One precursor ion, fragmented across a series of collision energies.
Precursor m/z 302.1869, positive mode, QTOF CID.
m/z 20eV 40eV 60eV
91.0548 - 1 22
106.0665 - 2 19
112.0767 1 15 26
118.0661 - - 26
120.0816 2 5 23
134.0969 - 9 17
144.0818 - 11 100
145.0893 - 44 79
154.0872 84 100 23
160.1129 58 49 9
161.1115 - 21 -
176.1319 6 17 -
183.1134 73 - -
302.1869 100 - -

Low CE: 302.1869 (C17H24N3O2+) most intense. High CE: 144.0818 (C10H10N+) most intense.
adduct: [M+H]+
fragments: 183.1134 C9H15N2O2+; 176.1319 C11H16N2+; 160.1129 C11H14N+; 154.0872 C8H12NO2+; 145.0893 C10H11N+; 144.0818 C10H10N+; 134.0969 C9H12N+; 120.0816 C8H10N+
formula: C17H23N3O2
smiles: CC1CN(C)c2ccccc2CN1C(=O)C1CCC(=O)NC1
